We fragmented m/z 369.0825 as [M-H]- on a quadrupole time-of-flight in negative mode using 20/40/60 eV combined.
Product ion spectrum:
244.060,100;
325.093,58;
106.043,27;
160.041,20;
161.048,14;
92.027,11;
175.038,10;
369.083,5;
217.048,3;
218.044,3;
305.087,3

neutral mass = 370.0889
precursor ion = C15H12F3N4O4-
formula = C15H13F3N4O4
groups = carboxylic acid, amide, benzene ring, trifluoromethyl
smiles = O(CC(F)(F)F)c1ccc(C(=O)N2Cc3nncn3CC2C(=O)O)cc1
name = 7-[4-(2,2,2-trifluoroethoxy)benzoyl]-5H,6H,7H,8H-[1,2,4]triazolo[4,3-a]pyrazine-6-carboxylic acid
